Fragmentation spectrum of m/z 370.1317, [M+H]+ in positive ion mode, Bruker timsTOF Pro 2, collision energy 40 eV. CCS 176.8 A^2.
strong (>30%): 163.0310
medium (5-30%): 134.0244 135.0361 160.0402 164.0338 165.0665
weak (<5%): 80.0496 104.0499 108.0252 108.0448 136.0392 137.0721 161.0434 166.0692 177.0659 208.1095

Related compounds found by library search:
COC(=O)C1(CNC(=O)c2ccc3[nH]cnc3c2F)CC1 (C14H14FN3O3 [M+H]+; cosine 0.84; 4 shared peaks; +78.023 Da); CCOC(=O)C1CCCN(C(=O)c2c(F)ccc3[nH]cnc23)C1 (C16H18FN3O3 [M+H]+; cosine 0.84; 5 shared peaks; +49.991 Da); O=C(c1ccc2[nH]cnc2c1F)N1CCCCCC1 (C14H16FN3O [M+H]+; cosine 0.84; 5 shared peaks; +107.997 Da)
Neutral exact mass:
369.1237
Q: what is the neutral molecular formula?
C18H16FN5O3
Note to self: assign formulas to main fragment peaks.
163.0310 C8H4FN2O+; 135.0361 C7H4FN2+; 108.0448 C6H6NO+; 104.0499 C7H6N+
Loss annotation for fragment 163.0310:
C10H13N3O2
What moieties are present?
amide; benzene ring; pyrrolidine; imidazole; aryl fluoride
Structure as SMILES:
Fc1cc(C(=O)N2CC3CC2C3c2ocnc2C(=O)NC)c2nc[nH]c2c1
